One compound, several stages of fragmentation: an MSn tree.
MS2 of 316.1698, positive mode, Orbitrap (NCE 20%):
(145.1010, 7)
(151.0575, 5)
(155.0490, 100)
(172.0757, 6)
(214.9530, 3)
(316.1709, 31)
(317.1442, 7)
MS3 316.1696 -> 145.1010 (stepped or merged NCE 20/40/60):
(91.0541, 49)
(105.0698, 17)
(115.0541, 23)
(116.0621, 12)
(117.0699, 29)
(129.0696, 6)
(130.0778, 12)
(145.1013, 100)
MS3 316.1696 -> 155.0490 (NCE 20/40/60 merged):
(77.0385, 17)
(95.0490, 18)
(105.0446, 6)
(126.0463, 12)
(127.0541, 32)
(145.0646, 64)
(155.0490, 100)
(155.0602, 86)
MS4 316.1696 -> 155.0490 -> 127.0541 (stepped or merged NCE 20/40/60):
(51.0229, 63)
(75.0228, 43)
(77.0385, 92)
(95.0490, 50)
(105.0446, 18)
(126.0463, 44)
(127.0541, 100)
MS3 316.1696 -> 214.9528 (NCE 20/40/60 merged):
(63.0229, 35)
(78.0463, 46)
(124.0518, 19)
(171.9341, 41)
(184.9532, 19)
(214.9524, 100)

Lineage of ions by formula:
C22H22NO+ -(C11H9NO)-> C11H13+
C22H22NO+ -(C11H15N)-> C11H7O+ -(CO)-> C10H7+
Which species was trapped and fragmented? [M+H-H2O]+. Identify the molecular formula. C22H23NO2. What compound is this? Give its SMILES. c1ccc(CCC(C)(O)CNC(=O)c2cccc3ccccc23)cc1.
